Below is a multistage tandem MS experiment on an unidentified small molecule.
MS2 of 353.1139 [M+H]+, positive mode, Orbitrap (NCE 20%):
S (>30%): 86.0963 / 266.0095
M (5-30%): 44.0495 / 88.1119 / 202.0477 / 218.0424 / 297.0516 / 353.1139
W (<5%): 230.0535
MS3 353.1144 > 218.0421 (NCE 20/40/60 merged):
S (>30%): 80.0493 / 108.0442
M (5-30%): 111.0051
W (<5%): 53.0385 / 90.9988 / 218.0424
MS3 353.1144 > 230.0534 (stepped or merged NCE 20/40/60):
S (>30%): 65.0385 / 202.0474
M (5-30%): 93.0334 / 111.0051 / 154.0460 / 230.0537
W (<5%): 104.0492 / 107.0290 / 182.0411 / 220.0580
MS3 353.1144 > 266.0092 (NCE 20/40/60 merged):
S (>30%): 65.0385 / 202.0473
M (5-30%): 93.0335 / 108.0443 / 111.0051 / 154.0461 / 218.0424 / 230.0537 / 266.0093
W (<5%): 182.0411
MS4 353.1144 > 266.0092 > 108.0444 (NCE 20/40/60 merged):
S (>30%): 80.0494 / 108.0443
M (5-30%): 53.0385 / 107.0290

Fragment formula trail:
C14H20F3N2O3S+ -(C5H13N)-> C9H7F3NO3S+
FORMULA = C14H19F3N2O3S
SMILES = CCCCN(C)S(=O)(=O)c1ccc(NC(=O)CC(F)(F)F)cc1
